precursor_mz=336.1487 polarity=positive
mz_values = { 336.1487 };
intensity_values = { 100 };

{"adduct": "[M+H]+", "formula": "C15H21N5O2S", "precursor_ion": "C15H22N5O2S+", "smiles": "C1CN(c2nc(C)nc3cnccc23)CCC1N(C)S(C)(=O)=O", "instrument": "Orbitrap ID-X", "collision_energy": "NCE 20"}
